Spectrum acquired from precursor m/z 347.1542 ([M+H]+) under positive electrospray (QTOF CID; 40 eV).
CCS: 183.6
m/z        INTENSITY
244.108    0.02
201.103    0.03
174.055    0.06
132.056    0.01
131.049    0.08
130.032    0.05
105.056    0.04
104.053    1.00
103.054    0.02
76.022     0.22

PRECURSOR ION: C17H23N4O2S+
FORMULA: C17H22N4O2S
RDBE: 9
SMILES: c1(-c2ccc(CCNC(=O)N3CCSCC3)cc2)nc(CC)no1
